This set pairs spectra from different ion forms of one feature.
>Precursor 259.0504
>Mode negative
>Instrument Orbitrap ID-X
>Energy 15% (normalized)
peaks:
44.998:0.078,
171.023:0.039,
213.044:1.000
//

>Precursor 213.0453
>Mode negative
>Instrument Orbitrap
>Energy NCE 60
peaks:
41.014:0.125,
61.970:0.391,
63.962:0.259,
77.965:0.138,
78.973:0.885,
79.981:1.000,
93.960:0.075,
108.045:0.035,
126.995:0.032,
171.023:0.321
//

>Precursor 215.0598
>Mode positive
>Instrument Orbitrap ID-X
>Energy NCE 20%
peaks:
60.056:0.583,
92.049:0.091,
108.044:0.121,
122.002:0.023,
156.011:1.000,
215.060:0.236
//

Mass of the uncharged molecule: 214.0522 from 259.0504 as [M+HCOO]-, 214.0526 from 213.0453 as [M-H]-, 214.0525 from 215.0598 as [M+H]+.
Formula	C7H10N4O2S
Fragments	from the [M+H]+ precursor, 156.011 C6H6NO2S+, 92.049 C6H6N+, 60.056 CH6N3+
Smiles	NC(N)=NS(=O)(=O)c1ccc(N)cc1
Name	sulfaguanidine
